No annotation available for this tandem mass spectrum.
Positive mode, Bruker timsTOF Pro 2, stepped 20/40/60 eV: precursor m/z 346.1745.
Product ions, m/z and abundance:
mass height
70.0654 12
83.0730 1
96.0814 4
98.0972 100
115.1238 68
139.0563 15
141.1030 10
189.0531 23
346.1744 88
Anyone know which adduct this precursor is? [M+H]+
Give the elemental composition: C16H22F3N3O2
Structure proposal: COc1ccc(C(NC(=O)NC2CCN(C)CC2)C(F)(F)F)cc1
